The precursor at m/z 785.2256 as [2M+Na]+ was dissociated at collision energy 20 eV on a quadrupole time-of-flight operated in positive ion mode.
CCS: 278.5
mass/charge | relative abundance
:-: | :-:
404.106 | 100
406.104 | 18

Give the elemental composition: C19H24ClNO3S
Precursor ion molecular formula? C38H48Cl2N2NaO6S2+
Top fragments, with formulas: 404.106 C19H24ClNNaO3S+
